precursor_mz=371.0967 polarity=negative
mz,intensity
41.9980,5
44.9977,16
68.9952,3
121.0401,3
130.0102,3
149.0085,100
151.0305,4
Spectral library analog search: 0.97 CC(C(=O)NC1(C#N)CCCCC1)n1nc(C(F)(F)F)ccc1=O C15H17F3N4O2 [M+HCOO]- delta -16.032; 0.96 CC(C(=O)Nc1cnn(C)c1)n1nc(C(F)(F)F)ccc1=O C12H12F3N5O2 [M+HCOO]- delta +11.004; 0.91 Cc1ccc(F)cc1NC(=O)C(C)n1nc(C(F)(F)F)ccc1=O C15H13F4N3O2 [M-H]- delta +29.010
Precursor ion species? [M+HCOO]-
What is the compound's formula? C14H13F3N4O2
Which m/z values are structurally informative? 41.9980 = cyanate
Substructures: amide, pyridine, trifluoromethyl
Suggested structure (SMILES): CC(C(=O)NCc1ccncc1)n1nc(C(F)(F)F)ccc1=O
Which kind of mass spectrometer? Orbitrap ID-X
CE: NCE 60
